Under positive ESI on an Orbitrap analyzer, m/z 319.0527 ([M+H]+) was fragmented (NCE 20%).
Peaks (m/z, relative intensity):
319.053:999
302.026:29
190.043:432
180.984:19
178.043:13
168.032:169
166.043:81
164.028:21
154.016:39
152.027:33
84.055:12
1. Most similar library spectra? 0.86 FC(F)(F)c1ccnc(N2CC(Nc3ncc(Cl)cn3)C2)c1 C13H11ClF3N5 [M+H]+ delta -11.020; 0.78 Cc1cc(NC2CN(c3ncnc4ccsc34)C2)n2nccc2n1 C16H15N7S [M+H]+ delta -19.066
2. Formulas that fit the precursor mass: C13H11ClN6S (-0.1 ppm), C15H8F2N2O4 (+0.7 ppm), C15H14ClF3S (-0.8 ppm), C11H7FN8OS (+2.1 ppm), C12H12ClF5O2 (+2.6 ppm); 47 CHNOPSFCl formulas within 5 ppm
3. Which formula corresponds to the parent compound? C13H11ClN6S
4. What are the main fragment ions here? 190.043 C9H8N3S+; 168.032 C7H7ClN3+; 166.043 C7H8N3S+; 154.016 C6H5ClN3+; 152.027 C6H6N3S+
5. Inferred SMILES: Clc1cnc(NC2CN(c3ncnc4ccsc34)C2)nc1
6. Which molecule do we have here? 5-chloro-N-(1-{thieno[3,2-d]pyrimidin-4-yl}azetidin-3-yl)pyrimidin-2-amine
